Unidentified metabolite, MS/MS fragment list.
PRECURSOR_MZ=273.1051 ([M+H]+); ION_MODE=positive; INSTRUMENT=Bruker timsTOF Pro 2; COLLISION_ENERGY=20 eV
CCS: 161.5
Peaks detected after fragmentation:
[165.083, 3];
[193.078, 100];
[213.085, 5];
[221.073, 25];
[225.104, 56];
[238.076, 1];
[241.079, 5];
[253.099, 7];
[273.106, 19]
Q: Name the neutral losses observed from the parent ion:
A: FH (hydrogen fluoride) to 253.099; CH4O (methanol) to 241.079
Q: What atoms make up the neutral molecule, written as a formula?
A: C12H14F2N2O3
Q: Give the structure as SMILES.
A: COC(=O)Nc1ccc(NC(=O)C(C)(C)F)cc1F
